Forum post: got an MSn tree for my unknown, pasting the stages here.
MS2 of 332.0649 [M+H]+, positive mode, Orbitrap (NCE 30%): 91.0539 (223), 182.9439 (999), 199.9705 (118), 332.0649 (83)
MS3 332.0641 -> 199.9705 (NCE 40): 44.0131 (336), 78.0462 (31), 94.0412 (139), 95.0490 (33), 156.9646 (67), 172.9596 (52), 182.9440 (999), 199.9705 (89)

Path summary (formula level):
C17H19BrNO+ -(C10H12)-> C7H7BrNO+
FORMULA	C17H18BrNO
SMILES	O=C(NCCCCc1ccccc1)c1cccc(Br)c1
